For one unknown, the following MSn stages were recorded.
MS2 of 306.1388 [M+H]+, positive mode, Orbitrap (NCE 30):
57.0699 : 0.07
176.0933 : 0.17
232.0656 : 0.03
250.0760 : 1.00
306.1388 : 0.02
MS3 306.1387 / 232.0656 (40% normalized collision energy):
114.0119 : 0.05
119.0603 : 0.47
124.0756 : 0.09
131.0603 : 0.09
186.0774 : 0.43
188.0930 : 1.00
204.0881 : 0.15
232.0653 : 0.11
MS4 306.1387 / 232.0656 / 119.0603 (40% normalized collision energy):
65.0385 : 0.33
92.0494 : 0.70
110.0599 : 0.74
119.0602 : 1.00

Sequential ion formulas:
C14H20N5OS+, minus C4H10O gives C10H10N5S+
1. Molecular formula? C14H19N5OS
2. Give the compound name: 2-(tert-butylsulfanyl)-N-[5-(6-methylpyridin-2-yl)-4H-1,2,4-triazol-3-yl]acetamide
3. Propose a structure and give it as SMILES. Cc1cccc(-c2nc(NC(=O)CSC(C)(C)C)n[nH]2)n1
